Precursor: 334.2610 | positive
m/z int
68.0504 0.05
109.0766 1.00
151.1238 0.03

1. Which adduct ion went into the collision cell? [M+H]+
2. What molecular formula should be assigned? C18H31N5O
3. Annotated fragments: 109.0766 C6H9N2+, 68.0504 C4H6N+
4. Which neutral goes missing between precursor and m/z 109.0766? C12H23N3O
5. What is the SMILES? Cc1nn(C(C)C)c(C)c1CN1CCC(N2CCCNC2=O)CC1
6. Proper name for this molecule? 1-(1-{[3,5-dimethyl-1-(propan-2-yl)-1H-pyrazol-4-yl]methyl}piperidin-4-yl)-1,3-diazinan-2-one
7. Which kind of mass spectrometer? Bruker timsTOF Pro 2
8. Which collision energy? 60 eV
9. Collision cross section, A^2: 184.2
